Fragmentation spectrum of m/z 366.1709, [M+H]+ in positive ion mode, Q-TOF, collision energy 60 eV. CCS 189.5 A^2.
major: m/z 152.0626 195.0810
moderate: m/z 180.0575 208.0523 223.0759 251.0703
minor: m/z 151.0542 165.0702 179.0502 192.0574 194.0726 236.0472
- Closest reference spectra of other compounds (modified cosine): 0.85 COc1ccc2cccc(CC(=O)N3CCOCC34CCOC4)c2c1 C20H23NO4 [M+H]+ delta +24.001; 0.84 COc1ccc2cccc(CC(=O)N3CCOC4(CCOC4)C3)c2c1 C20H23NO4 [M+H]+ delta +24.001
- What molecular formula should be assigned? C22H23NO4
- Top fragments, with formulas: 223.0759 C15H11O2+; 195.0810 C14H11O+; 180.0575 C13H8O+
- Total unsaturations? 12
- Compound: 6-methoxy-N-[1-(oxolan-2-yl)ethyl]-3-phenyl-1-benzofuran-2-carboxamide
- What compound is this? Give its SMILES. COc1ccc2c(-c3ccccc3)c(C(=O)NC(C)C3CCCO3)oc2c1
